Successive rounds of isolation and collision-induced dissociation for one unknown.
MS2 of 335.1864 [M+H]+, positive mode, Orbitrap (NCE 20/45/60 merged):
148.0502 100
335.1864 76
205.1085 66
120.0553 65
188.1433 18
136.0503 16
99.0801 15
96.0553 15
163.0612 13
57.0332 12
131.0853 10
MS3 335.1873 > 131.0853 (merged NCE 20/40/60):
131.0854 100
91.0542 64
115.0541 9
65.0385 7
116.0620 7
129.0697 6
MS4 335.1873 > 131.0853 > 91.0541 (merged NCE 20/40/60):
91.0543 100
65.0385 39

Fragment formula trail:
C20H23N4O+ -(C10H12N4O)-> C10H11+ -(C3H4)-> C7H7+
{"formula": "C20H22N4O", "smiles": "CCCN(C(=O)c1ccc2nncn2c1)C1CCc2ccccc2C1"}
